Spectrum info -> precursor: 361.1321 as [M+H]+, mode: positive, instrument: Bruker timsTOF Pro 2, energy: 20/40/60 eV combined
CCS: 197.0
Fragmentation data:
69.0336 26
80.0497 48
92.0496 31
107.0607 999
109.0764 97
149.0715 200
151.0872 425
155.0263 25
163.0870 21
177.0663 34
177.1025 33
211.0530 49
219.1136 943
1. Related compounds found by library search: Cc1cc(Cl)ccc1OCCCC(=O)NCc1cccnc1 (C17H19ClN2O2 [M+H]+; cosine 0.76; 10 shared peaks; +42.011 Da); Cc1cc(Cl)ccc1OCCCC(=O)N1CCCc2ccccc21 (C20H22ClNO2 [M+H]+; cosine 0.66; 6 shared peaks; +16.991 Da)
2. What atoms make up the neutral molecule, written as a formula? C19H21ClN2O3
3. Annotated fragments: 219.1136 C12H15N2O2+, 151.0872 C8H11N2O+, 149.0715 C8H9N2O+, 109.0764 C6H9N2+, 107.0607 C6H7N2+
4. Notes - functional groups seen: amide; benzene ring; aryl chloride
5. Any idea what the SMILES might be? CC(=O)Nc1ccc(NC(=O)CCCOc2ccc(Cl)cc2C)cc1
